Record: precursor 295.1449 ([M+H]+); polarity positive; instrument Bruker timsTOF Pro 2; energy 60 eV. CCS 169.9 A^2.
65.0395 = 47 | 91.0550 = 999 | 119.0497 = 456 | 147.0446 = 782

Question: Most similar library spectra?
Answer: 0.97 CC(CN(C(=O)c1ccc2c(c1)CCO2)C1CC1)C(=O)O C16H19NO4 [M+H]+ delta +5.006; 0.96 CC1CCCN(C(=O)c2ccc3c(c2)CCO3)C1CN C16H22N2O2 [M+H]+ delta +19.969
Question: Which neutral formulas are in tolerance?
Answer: C18H18N2O2 (+2.7 ppm), C16H23O3P (-2.9 ppm), C10H19F5N2O2 (+3.2 ppm), C12H20F2N2O4 (-5.1 ppm); 24 CHNOPSFCl formulas within 10 ppm
Question: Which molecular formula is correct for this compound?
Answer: C18H18N2O2
Question: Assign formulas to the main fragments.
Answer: 147.0446 C9H7O2+, 119.0497 C8H7O+, 91.0550 C7H7+
Question: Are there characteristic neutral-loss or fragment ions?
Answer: 91.0550 = benzyl/tropylium
Question: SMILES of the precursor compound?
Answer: O=C(c1ccc2c(c1)CCO2)N(Cc1ccccn1)C1CC1
